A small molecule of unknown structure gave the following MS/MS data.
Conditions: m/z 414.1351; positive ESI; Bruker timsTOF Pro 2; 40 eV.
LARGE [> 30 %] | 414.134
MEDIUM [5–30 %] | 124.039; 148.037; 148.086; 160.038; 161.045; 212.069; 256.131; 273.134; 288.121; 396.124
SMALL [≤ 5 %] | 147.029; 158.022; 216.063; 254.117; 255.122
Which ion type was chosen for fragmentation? [M+Na]+
Molecule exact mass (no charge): 391.1453
Propose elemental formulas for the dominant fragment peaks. 396.124 C20H23NNaO4S+; 256.131 C14H19NNaO2+; 212.069 C11H11NNaO2+; 160.038 C7H7NNaO2+; 158.022 C7H5NNaO2+; 148.086 C8H13NaO+; 148.037 C6H7NNaO2+; 124.039 C6H6NO2+
Formula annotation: C20H25NO5S
Degrees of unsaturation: 9
SMILES: O=C(NCC1(O)CCCCCC1)c1occc1CS(=O)(=O)c1ccccc1
